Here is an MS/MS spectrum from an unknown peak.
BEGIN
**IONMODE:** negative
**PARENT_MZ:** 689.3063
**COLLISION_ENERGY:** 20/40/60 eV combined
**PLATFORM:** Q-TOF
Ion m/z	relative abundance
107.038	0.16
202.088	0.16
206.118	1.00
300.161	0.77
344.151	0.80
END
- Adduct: [2M-H]-
- What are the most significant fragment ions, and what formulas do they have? 344.151 C19H22NO5-, 300.161 C18H22NO3-, 206.118 C12H16NO2-, 202.088 C12H12NO2-, 107.038 C6H5NO-
- Suggest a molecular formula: C19H23NO5
- What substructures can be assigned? carboxylic acid; amide; alcohol; benzene ring
- Predicted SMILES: O=C(O)C1(C(=O)Nc2ccc(OC3CCCCC3O)cc2)CC=CC1
